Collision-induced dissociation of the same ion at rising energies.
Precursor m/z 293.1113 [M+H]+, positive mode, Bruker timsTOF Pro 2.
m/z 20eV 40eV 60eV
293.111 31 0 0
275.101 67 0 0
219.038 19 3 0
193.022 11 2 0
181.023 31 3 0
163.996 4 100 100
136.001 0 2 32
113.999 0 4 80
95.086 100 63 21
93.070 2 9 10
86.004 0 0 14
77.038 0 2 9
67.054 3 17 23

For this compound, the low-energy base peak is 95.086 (C7H11+) and the high-energy base peak is 163.996 (C5HF3NO2+).
1. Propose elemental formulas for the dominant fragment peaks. 275.101 C12H14F3N2O2+, 219.038 C8H6F3N2O2+, 193.022 C6H4F3N2O2+, 181.023 C5H4F3N2O2+, 163.996 C5HF3NO2+, 136.001 C4HF3NO+, 95.086 C7H11+, 93.070 C7H9+
2. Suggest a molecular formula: C12H15F3N2O3
3. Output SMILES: CC1(C)CCC(CNC(=O)c2ncoc2C(F)(F)F)O1
4. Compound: N-[(5,5-dimethyloxolan-2-yl)methyl]-5-(trifluoromethyl)-1,3-oxazole-4-carboxamide
